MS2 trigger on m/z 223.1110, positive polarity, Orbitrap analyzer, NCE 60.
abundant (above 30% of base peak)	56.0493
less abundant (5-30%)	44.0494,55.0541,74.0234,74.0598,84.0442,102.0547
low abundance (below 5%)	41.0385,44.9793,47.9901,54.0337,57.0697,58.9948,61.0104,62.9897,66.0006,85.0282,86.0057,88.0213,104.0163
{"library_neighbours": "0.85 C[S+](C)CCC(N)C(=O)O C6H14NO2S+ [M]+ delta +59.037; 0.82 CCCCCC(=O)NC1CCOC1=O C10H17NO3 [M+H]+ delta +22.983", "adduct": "[M+H]+", "formula": "C8H18N2O3S", "fragments": "102.0547 C4H8NO2+; 84.0442 C4H6NO+; 74.0598 C3H8NO+; 74.0234 C2H4NO2+; 56.0493 C3H6N+", "groups": "carboxylic acid; primary amine", "smiles": "O=C(O)C(N)CCS(=N)(=O)CCCC"}
